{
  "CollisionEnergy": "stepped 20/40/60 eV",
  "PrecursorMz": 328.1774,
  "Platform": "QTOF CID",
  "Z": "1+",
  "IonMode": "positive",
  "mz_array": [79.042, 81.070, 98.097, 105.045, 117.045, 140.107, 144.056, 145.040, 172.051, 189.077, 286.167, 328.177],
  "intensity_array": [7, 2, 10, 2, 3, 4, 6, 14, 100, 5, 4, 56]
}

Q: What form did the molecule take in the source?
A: [M+H]+
Q: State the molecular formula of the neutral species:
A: C17H21N5O2
Q: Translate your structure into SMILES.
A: c1cnccc1-n1cc(C(=O)NC2CCN(C(C)=O)C(C)C2)cn1
